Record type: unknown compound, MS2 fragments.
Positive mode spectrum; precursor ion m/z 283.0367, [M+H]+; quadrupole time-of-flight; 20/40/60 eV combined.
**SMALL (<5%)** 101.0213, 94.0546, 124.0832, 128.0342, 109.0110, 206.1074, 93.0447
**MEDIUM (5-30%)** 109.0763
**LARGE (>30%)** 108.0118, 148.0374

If [M+H]+ is correct, the neutral compound is 283.0367 - 1.0073 = 282.0294 Da.
Of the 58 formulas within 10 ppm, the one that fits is C9H9F3N2O3S (+2.9 ppm, RDBE 5).
My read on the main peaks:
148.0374 C6H5F3N+, loss of C3H5NO3S
108.0118 C2H6NO2S+, loss of C7H4F3NO
Answer: C9H9F3N2O3S, CS(=O)(=O)NCC(=O)Nc1ccc(F)c(F)c1F
